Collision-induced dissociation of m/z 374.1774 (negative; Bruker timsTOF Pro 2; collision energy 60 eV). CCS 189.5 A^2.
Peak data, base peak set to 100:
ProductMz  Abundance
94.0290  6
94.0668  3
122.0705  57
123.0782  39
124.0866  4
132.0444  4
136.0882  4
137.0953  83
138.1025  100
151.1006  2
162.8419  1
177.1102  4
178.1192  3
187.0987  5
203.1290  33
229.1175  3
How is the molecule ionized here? [M+Cl]-. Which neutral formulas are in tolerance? C13H27F2N5O3 (-0.6 ppm), C15H31ClFN3O2 (-2.6 ppm), C16H26FN5O2 (+2.8 ppm), C16H35ClNO2P (-4.1 ppm), C13H30FN5O2S (-7.2 ppm); 22 CHNOPSFCl formulas within 10 ppm. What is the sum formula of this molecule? C16H26FN5O2. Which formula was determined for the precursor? C16H26ClFN5O2-. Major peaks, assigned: 203.1290 C11H15N4-; 187.0987 C10H11N4-; 138.1025 C7H12N3-; 122.0705 C6H8N3-; 94.0290 C5H4NO-. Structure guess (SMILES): CC(C)(C)c1nc(CN2CC(F)CC2C(=O)N2CCOCC2)n[nH]1. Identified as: 4-[(2S,4R)-1-[(5-tert-butyl-1H-1,2,4-triazol-3-yl)methyl]-4-fluoropyrrolidine-2-carbonyl]morpholine.
